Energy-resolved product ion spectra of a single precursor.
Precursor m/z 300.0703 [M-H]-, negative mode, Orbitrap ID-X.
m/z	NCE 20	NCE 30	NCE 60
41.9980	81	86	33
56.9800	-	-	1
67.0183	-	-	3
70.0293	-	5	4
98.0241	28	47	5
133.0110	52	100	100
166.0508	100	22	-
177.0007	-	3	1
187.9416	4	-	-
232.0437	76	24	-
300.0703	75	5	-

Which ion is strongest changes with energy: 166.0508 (C8H8NO3-) at the low end, 133.0110 (C8H5S-) at the high end.
FRAGMENTS: 232.0437 C12H10NO2S-; 166.0508 C8H8NO3-; 133.0110 C8H5S-; 98.0241 C4H4NO2-; 41.9980 CNO-
FORMULA: C16H15NO3S
SMILES: CC(O)(CNC(=O)c1cc2ccccc2s1)c1ccco1
